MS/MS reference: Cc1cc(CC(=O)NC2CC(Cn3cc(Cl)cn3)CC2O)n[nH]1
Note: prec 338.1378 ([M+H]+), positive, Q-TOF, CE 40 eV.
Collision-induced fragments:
+++ (above 30% of base peak): 95.0610 79.0549 96.0814 123.0556 77.0392
++ (5-30%): 103.0063 114.0917 97.0654 122.0718 199.0638
+ (below 5%): 198.0797 181.0531 140.0822 115.0059
